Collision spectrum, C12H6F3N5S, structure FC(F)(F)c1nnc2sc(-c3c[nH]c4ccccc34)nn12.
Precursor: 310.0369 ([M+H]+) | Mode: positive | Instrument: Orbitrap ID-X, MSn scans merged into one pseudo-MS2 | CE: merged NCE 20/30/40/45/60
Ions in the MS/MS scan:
(62.0150 13),
(88.0306 23),
(114.0337 25) = C8H4N+,
(115.0415 52),
(142.0524 100),
(174.0246 20),
(290.0308 9) = C12H6F2N5S+,
(310.0368 67) = C12H7F3N5S+
